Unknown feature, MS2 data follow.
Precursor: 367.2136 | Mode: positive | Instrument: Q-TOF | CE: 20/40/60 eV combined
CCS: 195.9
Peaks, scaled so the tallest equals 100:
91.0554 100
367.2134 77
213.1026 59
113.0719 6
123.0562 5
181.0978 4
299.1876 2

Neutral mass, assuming [M+H]+: 367.2136 - 1.0073 = 366.2063 Da.
How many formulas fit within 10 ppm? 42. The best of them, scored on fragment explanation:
C12H28FN8O2P +1.7 ppm, 100%
C21H26N4O2 +2.0 ppm, 100%
C16H26F4N4O +5.6 ppm, 100%
C14H23FN10O +6.3 ppm, 100%
C17H22N10 +9.4 ppm, 97%
Equal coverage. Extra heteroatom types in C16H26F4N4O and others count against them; C21H26N4O2 stands (+2.0 ppm, RDBE 11).
Can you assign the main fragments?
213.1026 C13H13N2O+, loss of C8H14N2O
181.0978 C9H13N2O2+, loss of C12H14N2
123.0562 C6H7N2O+, loss of C15H20N2O
113.0719 C5H9N2O+, loss of C16H18N2O
91.0554 C7H7+, loss of C14H20N4O2; benzyl/tropylium
Result: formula C21H26N4O2, SMILES Cc1nn(Cc2ccccc2)c(C)c1C(=O)N1CCN(C(=O)C2CC2)CC1
